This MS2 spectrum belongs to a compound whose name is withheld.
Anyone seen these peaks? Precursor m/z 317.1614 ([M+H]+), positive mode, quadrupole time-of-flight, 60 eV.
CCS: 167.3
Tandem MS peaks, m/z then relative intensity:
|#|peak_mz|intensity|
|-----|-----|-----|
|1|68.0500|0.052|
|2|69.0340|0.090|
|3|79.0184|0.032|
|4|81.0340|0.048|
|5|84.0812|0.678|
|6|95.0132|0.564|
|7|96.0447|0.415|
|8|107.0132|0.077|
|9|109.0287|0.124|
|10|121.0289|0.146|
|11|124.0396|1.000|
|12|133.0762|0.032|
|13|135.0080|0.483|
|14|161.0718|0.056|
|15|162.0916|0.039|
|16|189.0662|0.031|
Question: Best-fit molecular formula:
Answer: C16H20N4O3
Question: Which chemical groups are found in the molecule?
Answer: amide, piperidine, furan, pyrazole
Question: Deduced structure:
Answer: Cc1cnn(C2CCCN(C(=O)c3ccoc3CC(N)=O)C2)c1
Question: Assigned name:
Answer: 2-{3-[3-(4-methyl-1H-pyrazol-1-yl)piperidine-1-carbonyl]furan-2-yl}acetamide
